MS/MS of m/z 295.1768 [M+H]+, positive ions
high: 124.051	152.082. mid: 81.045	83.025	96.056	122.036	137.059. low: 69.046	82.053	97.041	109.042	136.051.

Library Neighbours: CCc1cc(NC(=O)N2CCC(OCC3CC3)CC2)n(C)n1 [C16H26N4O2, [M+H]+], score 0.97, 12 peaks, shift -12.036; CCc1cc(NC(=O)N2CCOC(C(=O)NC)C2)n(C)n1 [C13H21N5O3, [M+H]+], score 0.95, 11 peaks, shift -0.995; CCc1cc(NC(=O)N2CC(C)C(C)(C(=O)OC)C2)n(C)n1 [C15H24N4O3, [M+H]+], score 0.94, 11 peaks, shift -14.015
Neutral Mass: 294.1692
Candidate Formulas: C14H22N4O3 (+1.1 ppm), C14H30O2S2 (+2.7 ppm), C9H23ClN8O (+4.0 ppm), C12H27N2O4P (-4.5 ppm), C14H25ClF2N2 (+7.1 ppm); 13 CHNOPSFCl formulas within 10 ppm
Formula: C14H22N4O3
Rdbe: 6
Groups: urea; morpholine; pyrazole
Name: N-(3-ethyl-1-methyl-1H-pyrazol-5-yl)-2,6-dioxa-9-azaspiro[4.5]decane-9-carboxamide
Smiles: CCc1cc(NC(=O)N2CCOC3(CCOC3)C2)n(C)n1
Instrument: Bruker timsTOF Pro 2
Collision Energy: 60 eV
Ccs: 171.1
